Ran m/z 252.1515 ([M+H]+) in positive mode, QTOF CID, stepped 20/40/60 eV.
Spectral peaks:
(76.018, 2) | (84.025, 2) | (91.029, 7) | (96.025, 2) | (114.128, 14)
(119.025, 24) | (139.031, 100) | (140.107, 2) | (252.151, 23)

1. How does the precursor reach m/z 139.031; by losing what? C7H15N
2. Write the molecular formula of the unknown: C13H18FN3O
3. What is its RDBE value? 6
4. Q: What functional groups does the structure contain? urea, pyridine, aryl fluoride
5. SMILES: CC1CCCCN(C(=O)Nc2ccc(F)nc2)C1
6. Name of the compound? N-(6-fluoropyridin-3-yl)-3-methylazepane-1-carboxamide
